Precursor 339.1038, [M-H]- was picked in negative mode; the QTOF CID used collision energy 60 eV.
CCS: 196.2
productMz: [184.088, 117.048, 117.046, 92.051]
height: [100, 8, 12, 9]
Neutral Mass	340.1106
Precursor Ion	C16H15N6OS-
Fragments	184.088 C11H10N3-
Formula	C16H16N6OS
Rdbe	12
Groups	amide, benzene ring
Smiles	CCc1nnc(NC(=O)c2nc(C3CC3)n(-c3ccccc3)n2)s1
